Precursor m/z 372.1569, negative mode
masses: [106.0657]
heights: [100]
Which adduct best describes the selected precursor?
[M+HCOO]-
Candidate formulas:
C11H21N9OS (-0.9 ppm), C18H21N3O3 (+1.2 ppm), C13H24F3N3OS (-1.6 ppm), C13H30ClN3S2 (+5.3 ppm), C12H23F2N3O5 (-5.7 ppm); 37 CHNOPSFCl formulas within 10 ppm
Elemental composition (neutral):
C18H21N3O3
The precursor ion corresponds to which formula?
C19H22N3O5-
Main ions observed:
106.0657 C7H8N-
Elucidated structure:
Cc1cccc(NC(=O)NC2CCN(C(=O)c3ccco3)CC2)c1
Which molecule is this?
1-[1-(furan-2-carbonyl)piperidin-4-yl]-3-(3-methylphenyl)urea
Which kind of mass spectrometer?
Bruker timsTOF Pro 2
Which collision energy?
40 eV
Collision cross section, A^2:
197.7
